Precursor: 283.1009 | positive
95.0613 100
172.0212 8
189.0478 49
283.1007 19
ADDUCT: [M+H]+
FORMULA: C12H12F2N4O2
PRECURSOR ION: C12H13F2N4O2+
FRAGMENTS: 189.0478 C7H7F2N2O2+, 172.0212 C7H4F2NO2+
SMILES: [nH]1ncc(C)c1CNC(=O)c1ccc(OC(F)F)cn1
INSTRUMENT: Bruker timsTOF Pro 2
COLLISION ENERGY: 20 eV
CCS: 245.9
